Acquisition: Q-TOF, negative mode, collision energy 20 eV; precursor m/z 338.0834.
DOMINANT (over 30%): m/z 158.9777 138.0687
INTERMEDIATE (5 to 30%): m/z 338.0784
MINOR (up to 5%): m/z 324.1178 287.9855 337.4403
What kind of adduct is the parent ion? [M-H]-. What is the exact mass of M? 339.0905. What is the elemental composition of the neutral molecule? C16H19Cl2N3O. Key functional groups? amide; benzene ring; imidazole; aryl chloride. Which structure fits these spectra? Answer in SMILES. CC(C)(Cc1ccc(Cl)cc1Cl)NC(=O)CCc1c[nH]cn1.
